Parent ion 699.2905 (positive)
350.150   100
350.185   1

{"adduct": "[2M+H]+", "formula": "C20H19N3O3", "instrument": "Bruker timsTOF Pro 2", "collision_energy": "20 eV", "ccs": "262.2"}
